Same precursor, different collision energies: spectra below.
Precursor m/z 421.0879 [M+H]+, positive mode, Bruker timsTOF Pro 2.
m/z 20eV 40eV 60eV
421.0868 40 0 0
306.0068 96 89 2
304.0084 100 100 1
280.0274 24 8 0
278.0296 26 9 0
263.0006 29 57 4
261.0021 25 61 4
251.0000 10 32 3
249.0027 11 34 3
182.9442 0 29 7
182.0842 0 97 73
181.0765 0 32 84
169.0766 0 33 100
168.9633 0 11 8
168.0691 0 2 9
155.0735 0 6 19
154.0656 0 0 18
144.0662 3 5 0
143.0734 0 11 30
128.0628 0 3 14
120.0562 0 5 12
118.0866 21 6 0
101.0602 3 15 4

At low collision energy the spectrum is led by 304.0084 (C13H11BrN3O+); at high energy, 169.0766 (C11H9N2+) takes over.
What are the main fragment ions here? 304.0084 C13H11BrN3O+, 278.0296 C12H13BrN3+, 261.0021 C12H10BrN2+, 249.0027 C11H10BrN2+, 182.0842 C12H10N2+, 181.0765 C12H9N2+, 169.0766 C11H9N2+, 155.0735 C11H9N+
Identify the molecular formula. C18H21BrN4O3
Q: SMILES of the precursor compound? COC(=O)CCCNC(=O)N1CCc2[nH]cnc2C1c1ccc(Br)cc1
